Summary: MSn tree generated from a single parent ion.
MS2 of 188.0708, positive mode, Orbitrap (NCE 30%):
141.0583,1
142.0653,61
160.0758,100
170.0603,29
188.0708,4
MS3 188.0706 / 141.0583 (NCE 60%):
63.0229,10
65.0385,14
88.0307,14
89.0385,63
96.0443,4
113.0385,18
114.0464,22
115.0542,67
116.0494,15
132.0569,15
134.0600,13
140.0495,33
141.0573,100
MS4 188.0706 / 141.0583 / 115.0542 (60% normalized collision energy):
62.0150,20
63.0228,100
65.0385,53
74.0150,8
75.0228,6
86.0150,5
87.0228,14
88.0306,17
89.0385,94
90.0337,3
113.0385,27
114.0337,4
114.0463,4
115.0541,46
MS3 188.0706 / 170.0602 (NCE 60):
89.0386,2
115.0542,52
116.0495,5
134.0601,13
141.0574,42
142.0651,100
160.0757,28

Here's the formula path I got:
C11H10NO2+, minus CH3O2 gives C10H7N+, minus CN gives C9H7+
C11H10NO2+, minus H2O gives C11H8NO+
- The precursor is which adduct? [M+H]+
- From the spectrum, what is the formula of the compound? C11H9NO2
- Annotation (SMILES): O=C(O)Cc1cccc2cccnc12
- Give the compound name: Quinolin-8-yl-acetic acid
